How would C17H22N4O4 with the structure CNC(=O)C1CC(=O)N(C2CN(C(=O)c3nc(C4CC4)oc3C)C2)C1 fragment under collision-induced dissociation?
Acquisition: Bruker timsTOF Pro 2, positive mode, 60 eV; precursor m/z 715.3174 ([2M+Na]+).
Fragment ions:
191.0713 (4), 191.0797 (11), 201.0638 (61), 369.1530 (100)
Ion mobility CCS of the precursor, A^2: 261.7
